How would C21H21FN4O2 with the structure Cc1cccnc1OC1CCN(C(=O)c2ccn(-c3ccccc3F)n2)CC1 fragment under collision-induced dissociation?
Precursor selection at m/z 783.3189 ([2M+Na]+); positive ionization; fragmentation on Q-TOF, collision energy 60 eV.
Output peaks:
- +++ > 30 %: 403.1536
- ++ 5–30 %: 294.1013
- + ≤ 5 %: 295.1128
Collision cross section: 290.8
